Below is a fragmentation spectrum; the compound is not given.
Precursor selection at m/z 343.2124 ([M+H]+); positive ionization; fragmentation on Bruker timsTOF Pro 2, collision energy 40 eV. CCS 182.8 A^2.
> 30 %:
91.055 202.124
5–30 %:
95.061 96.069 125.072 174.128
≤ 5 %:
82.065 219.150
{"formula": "C19H26N4O2", "smiles": "Cn1nccc1C(CO)NC(=O)C1CCN(Cc2ccccc2)CC1"}
